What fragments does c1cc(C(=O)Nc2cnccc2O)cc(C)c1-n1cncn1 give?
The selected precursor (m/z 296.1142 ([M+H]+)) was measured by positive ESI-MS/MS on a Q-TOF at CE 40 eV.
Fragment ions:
tall (>30%): 186.067 [C10H8N3O+]	159.056	104.050 [C7H6N+]
medium (5-30%): 278.105 [C15H12N5O+]	131.061	132.045 [C8H6NO+]	158.072 [C9H8N3+]	251.094	224.083
short (<5%): 223.088	77.039 [C6H5+]	250.098	78.036 [C5H4N+]	89.039 [C7H5+]	236.082	130.066
